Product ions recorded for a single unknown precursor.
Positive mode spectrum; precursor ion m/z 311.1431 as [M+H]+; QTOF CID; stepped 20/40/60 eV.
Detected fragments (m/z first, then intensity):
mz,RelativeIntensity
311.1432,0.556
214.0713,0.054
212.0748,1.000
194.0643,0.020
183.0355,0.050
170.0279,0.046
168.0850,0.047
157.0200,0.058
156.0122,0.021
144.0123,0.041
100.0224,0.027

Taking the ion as [M+H]+, the neutral mass is 311.1431 - 1.0073 = 310.1358 Da.
10 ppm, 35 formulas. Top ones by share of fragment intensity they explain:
C15H22N2O3S +2.3 ppm, 96%
C10H23ClN6OS +5.0 ppm, 90%
C9H23N6O2PS +5.6 ppm, 96%
C8H19FN8O2S +7.3 ppm, 96%
Tie-break: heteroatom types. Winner C15H22N2O3S (+2.3 ppm, RDBE 6); runner-up C9H23N6O2PS needs more element kinds.
Consistent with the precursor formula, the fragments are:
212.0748 C10H14NO2S+, loss of C5H9NO
183.0355 C8H9NO2S+, loss of C7H14NO
170.0279 C7H8NO2S+, loss of C8H15NO
168.0850 C9H14NS+, loss of C6H9NO3
157.0200 C6H7NO2S+, loss of C9H16NO
144.0123 C5H6NO2S+, loss of C10H17NO
Matched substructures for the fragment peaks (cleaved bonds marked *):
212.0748 *OC(=O)c1sc(C2CCCC2)nc1C
168.0850 *c1sc(C2CCCC2)nc1C
157.0200 *COC(=O)c1sc(*)nc1C
144.0123 *OC(=O)c1sc(*)nc1C
The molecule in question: [(propan-2-yl)carbamoyl]methyl 2-cyclopentyl-4-methyl-1,3-thiazole-5-carboxylate (C15H22N2O3S), SMILES c1(C(=O)OCC(=O)NC(C)C)sc(C2CCCC2)nc1C.
